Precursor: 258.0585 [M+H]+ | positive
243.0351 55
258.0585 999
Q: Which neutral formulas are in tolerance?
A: C12H5F2N5 (-0.3 ppm), C6H13ClFN5OS (-0.4 ppm), C14H11NO2S (+0.7 ppm), C7H11N7S2 (-2.0 ppm), C6H15N3O4S2 (+3.2 ppm); 12 CHNOPSFCl formulas within 5 ppm
Q: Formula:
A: C14H11NO2S
Q: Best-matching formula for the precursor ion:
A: C14H12NO2S+
Q: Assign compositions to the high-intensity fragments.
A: 243.0351 C13H9NO2S+
Q: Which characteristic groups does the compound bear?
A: phenol, methoxy, benzene ring, thiazole
Q: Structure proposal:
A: COc1cc(-c2nc3ccccc3s2)ccc1O
Q: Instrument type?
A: Orbitrap ID-X
Q: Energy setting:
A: NCE 20
